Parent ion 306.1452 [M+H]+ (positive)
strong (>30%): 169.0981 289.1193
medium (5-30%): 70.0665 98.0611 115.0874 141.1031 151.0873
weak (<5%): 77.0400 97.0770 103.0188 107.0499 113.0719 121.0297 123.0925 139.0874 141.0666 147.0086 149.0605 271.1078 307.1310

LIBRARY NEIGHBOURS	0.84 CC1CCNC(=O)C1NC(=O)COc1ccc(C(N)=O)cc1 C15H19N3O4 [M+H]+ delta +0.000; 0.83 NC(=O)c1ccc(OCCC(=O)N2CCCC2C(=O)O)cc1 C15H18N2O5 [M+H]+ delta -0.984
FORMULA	C15H19N3O4
SMILES	NC(=O)c1ccc(OCCC(=O)NC2CCCNC2=O)cc1
NAME	4-{2-[(2-oxopiperidin-3-yl)carbamoyl]ethoxy}benzamide
INSTRUMENT	Bruker timsTOF Pro 2
COLLISION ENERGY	stepped 20/40/60 eV
CCS	160.3
